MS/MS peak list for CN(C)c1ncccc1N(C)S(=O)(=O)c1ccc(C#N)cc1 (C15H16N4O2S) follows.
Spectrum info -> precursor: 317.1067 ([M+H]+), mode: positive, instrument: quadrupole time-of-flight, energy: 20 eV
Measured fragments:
STRONG [30-100%] | 122.084 [C7H10N2+]; 151.111
MEDIUM [5-30%] | 120.069 [C7H8N2+]; 317.107 [C15H17N4O2S+]
WEAK [0-5%] | 136.087 [C7H10N3+]
Ion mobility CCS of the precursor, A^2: 172.5
